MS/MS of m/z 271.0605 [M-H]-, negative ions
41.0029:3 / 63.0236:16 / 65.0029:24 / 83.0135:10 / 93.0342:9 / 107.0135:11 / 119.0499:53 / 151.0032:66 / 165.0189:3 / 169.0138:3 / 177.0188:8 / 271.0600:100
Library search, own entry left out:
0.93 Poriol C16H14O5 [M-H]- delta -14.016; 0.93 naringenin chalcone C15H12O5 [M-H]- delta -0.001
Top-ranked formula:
C15H12O5
Fragmentation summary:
151.0032 C7H3O4-; 119.0499 C8H7O-; 107.0135 C6H3O2-; 93.0342 C6H5O-; 63.0236 C5H3-
Predicted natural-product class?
Shikimates and Phenylpropanoids > Flavonoids > Flavanones
Proposed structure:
C1C(=O)c2c(O)cc(O)cc2OC1c1ccc(O)cc1
Give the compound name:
naringenin
Taxonomic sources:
Solanum lycopersicum, Prunus persica, Prunus avium and others
Instrument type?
Orbitrap ID-X
Which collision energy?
merged NCE 20/30/60
